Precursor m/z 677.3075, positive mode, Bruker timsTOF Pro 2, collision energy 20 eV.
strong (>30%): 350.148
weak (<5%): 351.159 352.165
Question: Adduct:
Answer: [2M+Na]+
Question: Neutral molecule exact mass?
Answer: 327.1583
Question: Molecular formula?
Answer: C18H21N3O3
